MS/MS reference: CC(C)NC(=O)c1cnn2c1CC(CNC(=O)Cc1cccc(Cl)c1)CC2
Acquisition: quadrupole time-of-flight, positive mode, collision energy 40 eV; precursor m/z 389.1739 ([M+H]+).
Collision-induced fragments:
125.016, 7 C7H6Cl+ / 133.077, 5 / 135.093, 5 C8H11N2+ / 152.119, 4 C8H14N3+ / 161.072, 36 / 178.098, 5 C9H12N3O+ / 179.082, 7 / 205.085, 9 / 244.054, 21 / 283.064, 2 C16H12ClN2O+ / 284.061, 3 C15H11ClN3O+ / 284.096, 7 C16H15ClN3+ / 285.080, 4 C16H14ClN2O+ / 304.122, 6 C16H19ClN3O+ / 312.091, 46 C17H15ClN3O+ / 313.087, 10 C16H14ClN4O+ / 330.102, 100 C17H17ClN3O2+
